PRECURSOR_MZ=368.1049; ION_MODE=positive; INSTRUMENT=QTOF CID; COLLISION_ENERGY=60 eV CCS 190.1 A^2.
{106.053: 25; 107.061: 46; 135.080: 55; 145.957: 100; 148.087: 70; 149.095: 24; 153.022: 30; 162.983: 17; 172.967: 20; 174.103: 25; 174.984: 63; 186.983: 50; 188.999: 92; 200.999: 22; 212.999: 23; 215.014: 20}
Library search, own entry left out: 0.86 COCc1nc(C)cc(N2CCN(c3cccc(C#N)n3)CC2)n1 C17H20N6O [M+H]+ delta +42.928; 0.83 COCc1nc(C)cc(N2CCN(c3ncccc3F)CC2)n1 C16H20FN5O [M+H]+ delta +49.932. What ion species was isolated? [M+H]+. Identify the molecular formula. C16H19Cl2N5O. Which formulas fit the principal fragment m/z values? 188.999 C7H7Cl2N2+; 186.983 C7H5Cl2N2+; 174.984 C6H5Cl2N2+; 153.022 C7H6ClN2+; 148.087 C8H10N3+; 145.957 C5H2Cl2N+; 107.061 C6H7N2+; 106.053 C6H6N2+. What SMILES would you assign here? n1cc(Cl)cc(Cl)c1N1CCN(c2cc(C)nc(COC)n2)CC1.
